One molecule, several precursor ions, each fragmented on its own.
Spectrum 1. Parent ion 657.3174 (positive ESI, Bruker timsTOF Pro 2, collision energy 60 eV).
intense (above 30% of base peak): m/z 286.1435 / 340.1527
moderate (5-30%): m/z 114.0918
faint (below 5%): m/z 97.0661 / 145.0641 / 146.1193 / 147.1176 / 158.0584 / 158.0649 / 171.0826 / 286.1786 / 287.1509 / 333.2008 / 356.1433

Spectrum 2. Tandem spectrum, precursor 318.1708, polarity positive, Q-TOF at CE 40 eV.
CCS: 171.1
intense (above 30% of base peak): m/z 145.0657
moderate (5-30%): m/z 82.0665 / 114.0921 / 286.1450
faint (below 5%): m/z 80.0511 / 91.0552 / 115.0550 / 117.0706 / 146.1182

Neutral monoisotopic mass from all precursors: 317.1641 from 657.3174 as [2M+Na]+; 317.1635 from 318.1708 as [M+H]+.
Assigned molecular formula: C18H23NO4
Formula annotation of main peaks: from the [M+H]+ precursor, 286.1450 C17H20NO3+, 146.1182 C7H16NO2+, 145.0657 C10H9O+, 114.0921 C6H12NO+, 82.0665 C5H8N+
Structure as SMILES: COCC1CC(OC)CN1C(=O)Cc1c(C)oc2ccccc12
